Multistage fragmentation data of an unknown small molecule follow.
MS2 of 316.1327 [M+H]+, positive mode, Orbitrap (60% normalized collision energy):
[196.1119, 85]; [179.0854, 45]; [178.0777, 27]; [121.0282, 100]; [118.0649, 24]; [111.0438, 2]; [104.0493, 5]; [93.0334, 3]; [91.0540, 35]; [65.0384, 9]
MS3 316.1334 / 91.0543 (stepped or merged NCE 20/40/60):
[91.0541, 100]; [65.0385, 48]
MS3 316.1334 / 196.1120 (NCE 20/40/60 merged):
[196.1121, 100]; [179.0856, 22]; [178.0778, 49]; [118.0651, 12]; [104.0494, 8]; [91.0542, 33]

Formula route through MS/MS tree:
C21H18NO2+, minus C14H11NO2 gives C7H7+
C21H18NO2+, minus C7H4O2 gives C14H14N+
Q: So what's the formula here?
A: C21H17NO2
Q: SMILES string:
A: Oc1ccccc1C1=NC(c2ccccc2)C(c2ccccc2)O1
